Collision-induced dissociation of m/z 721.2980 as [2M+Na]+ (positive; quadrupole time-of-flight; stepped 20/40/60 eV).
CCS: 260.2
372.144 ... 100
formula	C19H19N5O2
fragments	372.144 C19H19N5NaO2+
